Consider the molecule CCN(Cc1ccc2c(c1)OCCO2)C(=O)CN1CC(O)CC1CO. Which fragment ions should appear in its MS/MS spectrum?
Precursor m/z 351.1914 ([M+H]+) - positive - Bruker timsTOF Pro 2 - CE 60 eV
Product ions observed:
77.039 30
83.049 3
91.054 10
93.070 10
103.054 7
105.034 15
121.065 23
123.044 45
130.087 35
131.050 9
149.060 100
Ion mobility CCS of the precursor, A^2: 183.6
